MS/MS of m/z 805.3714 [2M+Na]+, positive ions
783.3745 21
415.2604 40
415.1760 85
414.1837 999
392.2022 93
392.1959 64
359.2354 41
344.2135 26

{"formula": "C23H25N3O3", "rdbe": "13", "instrument": "Bruker timsTOF Pro 2", "collision_energy": "20 eV", "ccs": "222.9"}
